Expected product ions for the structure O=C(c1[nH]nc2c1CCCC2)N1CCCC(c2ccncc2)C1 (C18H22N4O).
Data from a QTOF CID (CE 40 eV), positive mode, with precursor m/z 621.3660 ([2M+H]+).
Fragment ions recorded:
30-100%:
311.187
5-30%:
146.097
0-5%:
120.081
